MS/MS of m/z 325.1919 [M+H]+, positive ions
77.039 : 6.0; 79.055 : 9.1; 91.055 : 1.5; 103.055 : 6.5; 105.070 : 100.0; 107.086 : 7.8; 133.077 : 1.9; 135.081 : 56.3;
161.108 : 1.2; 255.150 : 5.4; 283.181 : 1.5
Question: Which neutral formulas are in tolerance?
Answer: C17H25FN2O3 (-0.9 ppm), C18H29O3P (-2.5 ppm), C20H24N2O2 (+2.6 ppm); 28 CHNOPSFCl formulas within 10 ppm
Question: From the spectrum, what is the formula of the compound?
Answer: C20H24N2O2
Question: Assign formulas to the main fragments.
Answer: 135.081 C9H11O+; 105.070 C8H9+; 79.055 C6H7+
Question: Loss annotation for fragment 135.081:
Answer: C11H14N2O
Question: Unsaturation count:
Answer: 10
Question: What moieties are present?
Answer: amide, methoxy, aniline nitrogen, benzene ring
Question: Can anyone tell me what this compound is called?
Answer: 1-{5-[(2-methoxy-5-methylphenyl)methyl]-2,3,4,5-tetrahydro-1H-1,5-benzodiazepin-1-yl}ethan-1-one
Question: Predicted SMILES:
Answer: COc1ccc(C)cc1CN1CCCN(C(C)=O)c2ccccc21
Question: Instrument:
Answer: Bruker timsTOF Pro 2
Question: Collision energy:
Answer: 40 eV
Question: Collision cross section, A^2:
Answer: 174.7
